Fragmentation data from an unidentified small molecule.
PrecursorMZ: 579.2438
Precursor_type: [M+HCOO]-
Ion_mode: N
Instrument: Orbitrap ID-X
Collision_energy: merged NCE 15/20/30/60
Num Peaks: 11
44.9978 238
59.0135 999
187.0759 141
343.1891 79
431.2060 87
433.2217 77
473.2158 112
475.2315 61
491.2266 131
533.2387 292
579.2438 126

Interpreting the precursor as [M+HCOO]- gives M = 579.2438 - 44.9982, i.e. 534.2456 Da.
Neutral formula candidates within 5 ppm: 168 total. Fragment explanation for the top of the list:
C22H39N4O9P +0.2 ppm, 100%
C27H33F3N4O4 +0.4 ppm, 100%
C33H34N4OS +0.5 ppm, 100%
C25H30N10O4 +0.8 ppm, 100%
C28H38O10 -1.7 ppm, 100%
Rather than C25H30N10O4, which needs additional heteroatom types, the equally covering C28H38O10 is selected (-1.7 ppm, RDBE 10).
Working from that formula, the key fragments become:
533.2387 C28H37O10-, loss of formic acid from the adduct (CH2O2)
491.2266 C26H35O9-, loss of C3H4O3
473.2158 C26H33O8-, loss of C3H6O4
433.2217 C24H33O7-, loss of C5H6O5
431.2060 C24H31O7-, loss of C5H8O5
343.1891 C21H27O4-, loss of C8H12O8
187.0759 C12H11O2-, loss of C17H28O10
59.0135 C2H3O2-, loss of C27H36O10; acetate or sugar cross-ring ion
44.9978 CHO2-, loss of C28H38O10
Which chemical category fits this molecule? Naphthopyrans
With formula C28H38O10, the structure that explains the spectrum is C=C1CC2C3(C)C(OC(C)=O)CC(=O)OC(C)(C)C3C(O)C(OC(C)=O)C2(C)C2C(=O)OC(C)C(=O)C12C.
